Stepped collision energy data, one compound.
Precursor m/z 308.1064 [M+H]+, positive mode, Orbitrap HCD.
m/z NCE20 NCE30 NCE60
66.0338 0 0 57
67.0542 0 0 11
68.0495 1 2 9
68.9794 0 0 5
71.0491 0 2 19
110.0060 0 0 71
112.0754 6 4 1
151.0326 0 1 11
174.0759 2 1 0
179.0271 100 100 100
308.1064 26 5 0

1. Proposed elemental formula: C14H17N3O3S
2. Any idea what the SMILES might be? Cc1nn(C)c2sc(C(=O)N3CCC(CC(=O)O)C3)cc12
